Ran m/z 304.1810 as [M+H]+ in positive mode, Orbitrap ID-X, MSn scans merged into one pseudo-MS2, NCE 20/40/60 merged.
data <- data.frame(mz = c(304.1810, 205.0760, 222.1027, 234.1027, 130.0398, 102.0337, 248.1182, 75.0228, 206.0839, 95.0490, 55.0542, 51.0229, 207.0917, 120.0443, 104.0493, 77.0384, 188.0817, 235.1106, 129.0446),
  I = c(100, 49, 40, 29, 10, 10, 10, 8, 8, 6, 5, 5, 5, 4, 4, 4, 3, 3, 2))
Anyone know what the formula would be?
C20H21N3
Connectivity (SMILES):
CC1CCCCN1c1nc(-c2ccccc2)nc2ccccc12
Title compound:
4-(2-methylpiperidin-1-yl)-2-phenylquinazoline
